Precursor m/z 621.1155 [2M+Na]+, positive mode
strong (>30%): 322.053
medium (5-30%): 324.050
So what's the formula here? C13H14FNO4S
Give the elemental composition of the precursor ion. C26H28F2N2NaO8S2+
MS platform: Bruker timsTOF Pro 2
Which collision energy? 20 eV
Collision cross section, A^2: 223.1
